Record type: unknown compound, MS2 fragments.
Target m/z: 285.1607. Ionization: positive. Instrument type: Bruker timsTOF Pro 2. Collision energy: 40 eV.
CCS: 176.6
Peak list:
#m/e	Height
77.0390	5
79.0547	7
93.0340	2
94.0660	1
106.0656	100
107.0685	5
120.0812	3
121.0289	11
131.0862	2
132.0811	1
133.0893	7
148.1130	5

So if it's [M+H]+, the molecule itself is 285.1607 - 1.0073 = 284.1534 Da.
Neutral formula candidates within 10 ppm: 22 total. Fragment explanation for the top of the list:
C14H21FN2O3 -0.7 ppm, 97%
C17H20N2O2 +3.3 ppm, 97%
C14H24N2O2S -8.5 ppm, 97%
Fragment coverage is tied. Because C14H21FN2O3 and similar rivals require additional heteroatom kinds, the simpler C17H20N2O2 is chosen (+3.3 ppm; RDBE 9).
With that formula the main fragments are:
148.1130 C10H14N+, loss of C7H7NO2
133.0893 C9H11N+, loss of C8H10NO2
121.0289 C7H5O2+, loss of C10H16N2
120.0812 C8H10N+, loss of C9H11NO2
106.0656 C7H8N+, loss of C10H13NO2
79.0547 C6H7+, loss of C11H14N2O2
77.0390 C6H5+, loss of C11H16N2O2; phenyl
Verdict: 3-hydroxy-N-({3-[(propan-2-yl)amino]phenyl}methyl)benzamide, formula C17H20N2O2, SMILES CC(C)Nc1cccc(CNC(=O)c2cccc(O)c2)c1.
